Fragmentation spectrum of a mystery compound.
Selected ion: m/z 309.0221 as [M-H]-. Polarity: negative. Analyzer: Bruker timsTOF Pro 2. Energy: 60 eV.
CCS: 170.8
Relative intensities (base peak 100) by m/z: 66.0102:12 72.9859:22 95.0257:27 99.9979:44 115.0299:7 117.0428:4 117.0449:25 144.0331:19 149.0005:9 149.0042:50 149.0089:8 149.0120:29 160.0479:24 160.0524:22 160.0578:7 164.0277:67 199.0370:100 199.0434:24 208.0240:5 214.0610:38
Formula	C12H11ClN4O2S
Smiles	CC(NC(=O)c1ccccc1Cl)C(=O)Nc1nncs1
